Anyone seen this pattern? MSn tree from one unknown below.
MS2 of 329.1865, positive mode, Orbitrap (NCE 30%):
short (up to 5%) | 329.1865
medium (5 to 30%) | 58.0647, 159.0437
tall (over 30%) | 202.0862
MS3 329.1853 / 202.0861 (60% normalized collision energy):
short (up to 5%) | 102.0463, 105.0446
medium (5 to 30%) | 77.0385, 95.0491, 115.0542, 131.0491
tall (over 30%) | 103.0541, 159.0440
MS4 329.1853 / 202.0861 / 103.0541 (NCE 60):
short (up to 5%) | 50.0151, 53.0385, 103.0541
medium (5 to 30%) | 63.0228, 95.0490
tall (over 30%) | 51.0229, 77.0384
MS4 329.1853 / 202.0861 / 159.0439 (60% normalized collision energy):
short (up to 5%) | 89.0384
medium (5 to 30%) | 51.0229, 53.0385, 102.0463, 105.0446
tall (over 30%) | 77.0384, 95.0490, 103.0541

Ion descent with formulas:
C19H25N2O3+, minus C7H13NO gives C12H12NO2+, minus C4H5NO2 gives C8H7+
C19H25N2O3+, minus C7H13NO gives C12H12NO2+, minus C2H5N gives C10H7O2+
{"adduct": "[M+H]+", "formula": "C19H24N2O3", "smiles": "CCN1CCC2(CC1)OCCN2C(=O)c1oc2ccccc2c1C"}
